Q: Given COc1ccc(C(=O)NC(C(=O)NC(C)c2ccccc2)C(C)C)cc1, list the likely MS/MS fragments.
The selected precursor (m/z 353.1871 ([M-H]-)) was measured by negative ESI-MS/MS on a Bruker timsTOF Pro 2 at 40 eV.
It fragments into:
77.0389 7
92.0268 27
93.0343 21
107.0499 21
118.0303 7
120.0220 100
125.0345 5
148.0394 20
150.0559 37
175.0305 6
175.0878 95
176.0717 42
190.0868 48
202.0507 29
202.0749 27
205.0640 6
217.0747 64
245.1287 14
295.1094 34
353.1874 26
CCS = 194.5
